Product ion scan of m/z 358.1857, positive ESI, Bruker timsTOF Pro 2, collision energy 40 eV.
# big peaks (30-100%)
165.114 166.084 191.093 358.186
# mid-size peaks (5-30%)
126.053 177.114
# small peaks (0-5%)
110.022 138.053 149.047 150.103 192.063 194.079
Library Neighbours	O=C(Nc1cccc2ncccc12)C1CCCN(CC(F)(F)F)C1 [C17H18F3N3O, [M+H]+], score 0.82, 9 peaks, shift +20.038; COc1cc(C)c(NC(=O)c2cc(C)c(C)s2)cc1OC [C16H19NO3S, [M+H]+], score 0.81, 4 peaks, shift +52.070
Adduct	[M+H]+
Candidate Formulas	C16H22F3N5O (+2.2 ppm), C18H23N5O3 (-4.7 ppm), C16H28N3O4P (-9.3 ppm); 45 CHNOPSFCl formulas within 10 ppm
Formula	C16H22F3N5O
Fragments	191.093 C9H11N4O+; 177.114 C9H13N4+; 166.084 C7H11F3N+; 165.114 C8H13N4+; 126.053 C4H7F3N+
Smiles	O=C(Nc1cncnc1N1CCCC1)C1CCCN(CC(F)(F)F)C1
